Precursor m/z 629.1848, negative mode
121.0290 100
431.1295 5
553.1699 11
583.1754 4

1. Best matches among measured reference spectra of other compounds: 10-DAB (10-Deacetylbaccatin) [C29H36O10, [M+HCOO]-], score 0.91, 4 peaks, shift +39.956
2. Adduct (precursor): [M+HCOO]-
3. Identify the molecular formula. C30H32O12
4. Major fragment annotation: 553.1699 C29H29O11-; 121.0290 C7H5O2-
5. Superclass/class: Terpene glycosides
6. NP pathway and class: Terpenoids / Monoterpenoids
7. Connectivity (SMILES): CC12CC3(O)OC(O1)C1(COC(=O)c4ccccc4)C3CC21OC1OC(COC(=O)c2ccccc2)C(O)C(O)C1O
8. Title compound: Benzoylpaeoniflorin
9. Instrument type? Orbitrap ID-X
10. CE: NCE 15
